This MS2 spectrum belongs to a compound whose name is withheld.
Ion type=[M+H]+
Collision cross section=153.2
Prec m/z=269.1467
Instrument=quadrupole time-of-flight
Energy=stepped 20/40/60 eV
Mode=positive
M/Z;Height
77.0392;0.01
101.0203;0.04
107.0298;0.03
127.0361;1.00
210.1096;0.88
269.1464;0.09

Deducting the [M+H]+ adduct from the precursor gives 269.1467 - 1.0073 = 268.1394 Da.
Elemental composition C14H18F2N2O (+2.6 ppm, RDBE 6), picked from 17 formulas within 10 ppm.
Given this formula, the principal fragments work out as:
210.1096 C12H14F2N+, loss of C2H5NO
127.0361 C7H5F2+, loss of C7H14N2O
Taken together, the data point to NC(=O)CC1CCCCN1Cc1c(F)cccc1F (C14H18F2N2O).
